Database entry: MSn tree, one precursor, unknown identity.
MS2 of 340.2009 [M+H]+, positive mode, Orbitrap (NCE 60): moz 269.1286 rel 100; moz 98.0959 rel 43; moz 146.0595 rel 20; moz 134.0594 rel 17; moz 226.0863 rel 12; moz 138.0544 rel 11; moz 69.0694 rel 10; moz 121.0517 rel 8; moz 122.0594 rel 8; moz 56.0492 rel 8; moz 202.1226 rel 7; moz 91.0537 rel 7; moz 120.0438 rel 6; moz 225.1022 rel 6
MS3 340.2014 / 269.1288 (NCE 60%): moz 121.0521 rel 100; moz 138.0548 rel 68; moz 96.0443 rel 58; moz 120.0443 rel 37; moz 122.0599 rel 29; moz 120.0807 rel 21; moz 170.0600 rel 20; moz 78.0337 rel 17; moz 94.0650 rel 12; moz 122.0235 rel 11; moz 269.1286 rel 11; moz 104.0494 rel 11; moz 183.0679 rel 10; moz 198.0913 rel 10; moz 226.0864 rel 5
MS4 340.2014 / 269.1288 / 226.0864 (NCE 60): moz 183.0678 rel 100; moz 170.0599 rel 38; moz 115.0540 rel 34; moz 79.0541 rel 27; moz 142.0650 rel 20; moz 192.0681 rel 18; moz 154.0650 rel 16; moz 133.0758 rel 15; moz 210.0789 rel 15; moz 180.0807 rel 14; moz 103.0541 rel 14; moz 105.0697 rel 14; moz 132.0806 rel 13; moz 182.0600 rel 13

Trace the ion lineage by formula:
C20H26N3O2+, minus C4H9N gives C16H17N2O2+, minus C2H5N gives C14H12NO2+
formula	C20H25N3O2
name	N-(4-ETHYLPHENYL)-6-OXO-1-[2-(PYRROLIDIN-1-YL)ETHYL]-1,6-DIHYDROPYRIDINE-3-CARBOXAMIDE
smiles	CCc1ccc(NC(=O)c2ccc(=O)n(CCN3CCCC3)c2)cc1
